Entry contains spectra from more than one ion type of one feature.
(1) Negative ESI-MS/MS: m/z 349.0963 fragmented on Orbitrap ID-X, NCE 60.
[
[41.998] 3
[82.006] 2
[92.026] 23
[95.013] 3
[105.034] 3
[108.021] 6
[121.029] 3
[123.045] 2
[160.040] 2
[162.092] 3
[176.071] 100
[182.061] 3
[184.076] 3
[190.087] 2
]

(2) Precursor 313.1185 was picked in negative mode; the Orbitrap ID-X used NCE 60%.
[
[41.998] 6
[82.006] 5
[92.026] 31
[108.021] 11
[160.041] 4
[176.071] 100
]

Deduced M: 314.1269 from 349.0963 as [M+Cl]-, 314.1258 from 313.1185 as [M-H]-.
Which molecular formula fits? C17H18N2O4
Fragment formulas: from the [M-H]- precursor, 176.071 C10H10NO2-; 160.041 C9H6NO2-; 92.026 C6H4O-; 41.998 CNO-
Predicted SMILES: CC(C)(NC(=O)c1cccc(OCc2cccnc2)c1)C(=O)O
